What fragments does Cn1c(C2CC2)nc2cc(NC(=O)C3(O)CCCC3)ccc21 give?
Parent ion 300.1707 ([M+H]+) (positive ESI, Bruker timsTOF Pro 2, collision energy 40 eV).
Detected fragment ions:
254.166|1.00 C16H20N3+
214.098|0.55 C12H12N3O+
282.161|0.44 C17H20N3O+
188.119|0.19 C11H14N3+
187.111|0.12
300.171|0.06 C17H22N3O2+
280.145|0.05
95.050|0.05 C6H7O+
173.095|0.04
239.142|0.03
174.070|0.02
198.104|0.02 C12H12N3+
173.059|0.02
216.109|0.02
CCS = 179.8
